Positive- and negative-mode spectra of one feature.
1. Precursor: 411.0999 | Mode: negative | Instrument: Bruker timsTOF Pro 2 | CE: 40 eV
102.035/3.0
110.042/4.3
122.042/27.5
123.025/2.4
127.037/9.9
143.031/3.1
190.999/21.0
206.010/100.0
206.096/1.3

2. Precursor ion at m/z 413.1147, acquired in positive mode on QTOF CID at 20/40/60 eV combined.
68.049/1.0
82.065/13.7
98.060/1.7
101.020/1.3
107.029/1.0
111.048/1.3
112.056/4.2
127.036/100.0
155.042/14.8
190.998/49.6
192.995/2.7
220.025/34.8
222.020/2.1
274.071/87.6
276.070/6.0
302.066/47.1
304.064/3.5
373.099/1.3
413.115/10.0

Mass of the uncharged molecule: 412.1072 from 411.0999 as [M-H]-; 412.1074 from 413.1147 as [M+H]+.
Question: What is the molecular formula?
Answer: C19H19F3N2O3S
Question: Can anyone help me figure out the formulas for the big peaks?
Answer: from the [M-H]- precursor, 206.010 C7H6F2NO2S-; 127.037 C7H5F2-; 122.042 C7H5FN-; 110.042 C6H5FN-; 102.035 C7H4N-
Question: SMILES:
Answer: O=C(Nc1ccc(F)cc1)C1CCN(S(=O)(=O)c2ccc(C(F)F)cc2)CC1
